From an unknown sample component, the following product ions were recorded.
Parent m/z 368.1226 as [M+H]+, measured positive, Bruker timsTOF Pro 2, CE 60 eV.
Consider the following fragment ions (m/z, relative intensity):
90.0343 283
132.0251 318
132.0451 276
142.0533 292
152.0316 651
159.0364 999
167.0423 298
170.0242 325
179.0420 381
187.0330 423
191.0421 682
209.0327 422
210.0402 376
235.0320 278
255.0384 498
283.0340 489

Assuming [M+H]+, subtracting the adduct gives 368.1226 - 1.0073 = 367.1153 Da for the neutral.
Taking C17H16F3N3O3 from the 105 candidates at 10 ppm (+2.6 ppm error, RDBE 10).
Peak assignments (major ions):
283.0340 C12H6F3N2O3+, loss of C5H11N
255.0384 C11H6F3N2O2+, loss of C6H11NO
209.0327 C10H4F3N2+, loss of C7H13NO3
191.0421 C10H5F2N2+, loss of C7H12FNO3
159.0364 C6H5F2N2O+, loss of C11H12FNO2
Give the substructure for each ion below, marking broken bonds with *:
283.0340 *OC(=O)c1cnn(-c2ccc(C(*)=O)cc2)c1C(F)(F)F
255.0384 *OC(=O)c1cnn(-c2ccc(*)cc2)c1C(F)(F)F
209.0327 *c1ccc(-n2ncc(*)c2C(F)(F)F)cc1
Structure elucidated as CCOC(=O)c1cnn(-c2ccc(C(=O)NC3CC3)cc2)c1C(F)(F)F; its formula is C17H16F3N3O3.
